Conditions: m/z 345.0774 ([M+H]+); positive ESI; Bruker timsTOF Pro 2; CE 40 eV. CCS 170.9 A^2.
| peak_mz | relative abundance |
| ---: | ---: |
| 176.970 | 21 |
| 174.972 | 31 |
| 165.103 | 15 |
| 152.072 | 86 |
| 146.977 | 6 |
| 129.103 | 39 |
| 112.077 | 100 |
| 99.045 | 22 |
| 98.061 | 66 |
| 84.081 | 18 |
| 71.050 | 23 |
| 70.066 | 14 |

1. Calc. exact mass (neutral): 344.0694
2. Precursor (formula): C15H19Cl2N2O3+
3. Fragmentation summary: 174.972 C7H5Cl2O+, 152.072 C8H10NO2+, 129.103 C6H13N2O+, 112.077 C6H10NO+, 98.061 C5H8NO+
4. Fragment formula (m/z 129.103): C6H13N2O+
5. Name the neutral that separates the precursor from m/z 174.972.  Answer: C8H14N2O2
6. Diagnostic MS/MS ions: 84.081 = tetrahydropyridinium (piperidine type)
7. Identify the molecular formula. C15H18Cl2N2O3
8. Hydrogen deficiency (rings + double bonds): 7
9. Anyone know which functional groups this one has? amide, lactam, benzene ring, aryl chloride
10. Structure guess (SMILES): C1CC(=O)N(C)CC1NC(=O)CCOc1cc(Cl)cc(Cl)c1
